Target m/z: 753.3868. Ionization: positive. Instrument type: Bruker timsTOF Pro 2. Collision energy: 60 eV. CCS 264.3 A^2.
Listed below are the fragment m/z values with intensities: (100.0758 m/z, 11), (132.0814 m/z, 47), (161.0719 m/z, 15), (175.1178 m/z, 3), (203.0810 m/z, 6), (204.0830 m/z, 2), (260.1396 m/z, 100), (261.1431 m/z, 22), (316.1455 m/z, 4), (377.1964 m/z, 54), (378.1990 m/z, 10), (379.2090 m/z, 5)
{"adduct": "[2M+H]+", "precursor_ion": "C44H49N8O4+", "fragments": "377.1964 C22H25N4O2+, 260.1396 C14H18N3O2+, 161.0719 C9H9N2O+, 132.0814 C9H10N+, 100.0758 C5H10NO+", "formula": "C22H24N4O2", "groups": "amide, nitrile, benzene ring, pyridine, indole", "smiles": "Cc1[nH]c(=O)c(C#N)c(C)c1CCC(=O)NCCCn1ccc2ccccc21"}
